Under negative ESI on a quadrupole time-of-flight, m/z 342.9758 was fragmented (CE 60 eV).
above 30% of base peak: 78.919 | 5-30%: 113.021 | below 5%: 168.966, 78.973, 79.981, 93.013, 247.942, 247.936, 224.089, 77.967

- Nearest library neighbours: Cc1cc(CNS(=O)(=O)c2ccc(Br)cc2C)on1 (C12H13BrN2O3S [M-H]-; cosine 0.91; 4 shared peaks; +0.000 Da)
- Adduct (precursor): [M-H]-
- Give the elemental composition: C12H13BrN2O3S
- Which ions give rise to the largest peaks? 168.966 C7H6Br-, 79.981 H2NO2S-, 78.973 HNO2S-, 78.919 Br-
- Which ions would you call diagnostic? 78.919 = bromide
- Identify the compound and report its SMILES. C#CCNC(=O)CNS(=O)(=O)c1ccc(Br)cc1C
